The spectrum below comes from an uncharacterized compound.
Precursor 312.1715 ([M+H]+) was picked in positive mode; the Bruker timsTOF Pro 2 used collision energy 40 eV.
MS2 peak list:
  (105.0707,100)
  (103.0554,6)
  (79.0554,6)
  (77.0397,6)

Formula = C18H21N3O2
Groups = amide, tertiary amine, benzene ring, pyridine, piperazine
Smiles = Cc1ccccc1CN1CCN(C(=O)c2cc[nH]c(=O)c2)CC1
Name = 4-{4-[(2-methylphenyl)methyl]piperazine-1-carbonyl}-1,2-dihydropyridin-2-one
